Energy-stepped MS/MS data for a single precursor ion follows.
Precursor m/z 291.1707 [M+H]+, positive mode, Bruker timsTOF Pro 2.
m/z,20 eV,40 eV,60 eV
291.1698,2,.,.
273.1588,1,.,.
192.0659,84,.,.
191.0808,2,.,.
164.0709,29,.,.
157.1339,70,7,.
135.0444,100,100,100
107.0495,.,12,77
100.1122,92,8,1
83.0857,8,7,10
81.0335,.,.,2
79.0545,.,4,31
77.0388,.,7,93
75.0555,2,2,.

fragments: 192.0659 C10H10NO3+, 164.0709 C9H10NO2+, 157.1339 C8H17N2O+, 135.0444 C8H7O2+, 107.0495 C7H7O+, 100.1122 C6H14N+, 79.0545 C6H7+, 77.0388 C6H5+
formula: C16H22N2O3
smiles: Cc1ccc(O)c(C(=O)NCC(=O)NC2CCCCC2)c1
